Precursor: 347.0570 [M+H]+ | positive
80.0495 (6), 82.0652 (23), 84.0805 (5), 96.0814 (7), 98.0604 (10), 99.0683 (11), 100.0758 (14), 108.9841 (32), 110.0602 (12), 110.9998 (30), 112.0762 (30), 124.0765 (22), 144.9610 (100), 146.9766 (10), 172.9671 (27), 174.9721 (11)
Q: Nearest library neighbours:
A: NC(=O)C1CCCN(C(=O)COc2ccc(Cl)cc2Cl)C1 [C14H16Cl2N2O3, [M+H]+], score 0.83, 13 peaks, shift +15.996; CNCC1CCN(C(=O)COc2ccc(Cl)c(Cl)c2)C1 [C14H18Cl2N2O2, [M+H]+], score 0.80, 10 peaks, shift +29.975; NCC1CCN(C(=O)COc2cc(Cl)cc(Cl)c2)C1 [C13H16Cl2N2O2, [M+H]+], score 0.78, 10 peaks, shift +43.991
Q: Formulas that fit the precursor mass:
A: C14H16Cl2N2O4 (+2.9 ppm), C8H17Cl2N6O3P (+5.9 ppm), C16H4F2N8 (-8.6 ppm), C11H15F4N2O2PS (-8.9 ppm); 124 CHNOPSFCl formulas within 10 ppm
Q: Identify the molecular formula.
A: C14H16Cl2N2O4
Q: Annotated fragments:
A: 144.9610 C6H3Cl2+, 124.0765 C7H10NO+, 112.0762 C6H10NO+, 110.9998 C6H4Cl+, 110.0602 C6H8NO+, 108.9841 C6H2Cl+, 100.0758 C5H10NO+, 82.0652 C5H8N+
Q: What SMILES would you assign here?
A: NC(=O)C1(O)CCCN(C(=O)COc2ccc(Cl)c(Cl)c2)C1
Q: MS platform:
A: Bruker timsTOF Pro 2
Q: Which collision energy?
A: 60 eV
